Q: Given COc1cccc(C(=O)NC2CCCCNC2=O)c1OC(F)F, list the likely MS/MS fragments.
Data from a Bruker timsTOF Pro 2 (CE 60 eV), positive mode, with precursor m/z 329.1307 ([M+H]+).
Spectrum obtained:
[77.0386 | 306 / 84.0807 | 296 / 91.0177 | 142 / 95.0294 | 430 / 108.0211 | 185 / 110.0165 | 1000 / 119.0130 | 639 / 135.0319 | 796 / 136.0157 | 184 / 138.0119 | 907 / 150.0554 | 173 / 151.0395 | 591]
